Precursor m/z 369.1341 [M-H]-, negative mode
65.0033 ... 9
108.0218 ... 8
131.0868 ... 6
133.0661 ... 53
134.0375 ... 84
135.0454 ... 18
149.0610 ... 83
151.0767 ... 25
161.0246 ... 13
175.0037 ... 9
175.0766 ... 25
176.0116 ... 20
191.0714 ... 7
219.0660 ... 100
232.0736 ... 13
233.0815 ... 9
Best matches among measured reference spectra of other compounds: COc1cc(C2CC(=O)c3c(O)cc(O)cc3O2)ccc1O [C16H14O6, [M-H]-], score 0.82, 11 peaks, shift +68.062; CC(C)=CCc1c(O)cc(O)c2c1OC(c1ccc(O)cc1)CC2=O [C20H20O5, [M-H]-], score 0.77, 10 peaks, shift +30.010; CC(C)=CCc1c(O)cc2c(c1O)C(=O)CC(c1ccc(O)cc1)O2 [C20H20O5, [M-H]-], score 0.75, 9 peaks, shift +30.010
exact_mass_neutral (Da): 370.1416
What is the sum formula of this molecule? C21H22O6
Compound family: Flavonoids / Flavans
NP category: Shikimates and Phenylpropanoids / Flavonoids / Flavanones
Substructures: ketone, phenol, methoxy, benzene ring, prenyl
2D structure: COc1cc(C2CC(=O)c3c(cc(O)c(CC=C(C)C)c3O)O2)ccc1O
What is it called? 5,7-dihydroxy-2-(4-hydroxy-3-methoxyphenyl)-6-(3-methylbut-2-enyl)-2,3-dihydrochromen-4-one
Producer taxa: Paulownia tomentosa
Which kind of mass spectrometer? Orbitrap ID-X
Energy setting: NCE 45
